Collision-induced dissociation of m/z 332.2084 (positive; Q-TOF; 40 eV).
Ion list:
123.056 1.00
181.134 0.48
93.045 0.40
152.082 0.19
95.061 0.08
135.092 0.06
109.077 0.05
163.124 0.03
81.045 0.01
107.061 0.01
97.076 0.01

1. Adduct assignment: [M+H]+
2. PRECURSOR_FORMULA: C17H26N5O2+
3. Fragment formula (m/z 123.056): C6H7N2O+
4. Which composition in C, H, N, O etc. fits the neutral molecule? C17H25N5O2
5. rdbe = 8
6. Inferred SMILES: O1CCCC(CNCc2nccnc2OC)C1c1ccnn1CC
